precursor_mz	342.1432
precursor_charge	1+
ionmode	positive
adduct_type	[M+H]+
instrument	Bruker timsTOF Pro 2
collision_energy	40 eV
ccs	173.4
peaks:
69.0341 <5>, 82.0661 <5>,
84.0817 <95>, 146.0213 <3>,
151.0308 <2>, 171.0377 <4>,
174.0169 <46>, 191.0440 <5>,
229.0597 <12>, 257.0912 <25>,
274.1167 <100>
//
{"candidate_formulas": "C16H18F3N3O2 (+2.4 ppm), C14H15N9O2 (+3.1 ppm), C11H21F2N5O3S (+7.6 ppm), C12H25Cl2N5O2 (-7.6 ppm), C15H24N3O2PS (+9.5 ppm); 56 CHNOPSFCl formulas within 10 ppm", "formula": "C16H18F3N3O2", "fragments": "274.1167 C12H15F3N3O+, 257.0912 C12H12F3N2O+, 229.0597 C10H8F3N2O+, 191.0440 C7H6F3N2O+, 174.0169 C7H3F3NO+, 84.0817 C5H10N+, 82.0661 C5H8N+, 69.0341 C4H5O+", "smiles": "O=C(NC1CCN(C(=O)C2CC2)CC1)c1cccnc1C(F)(F)F"}
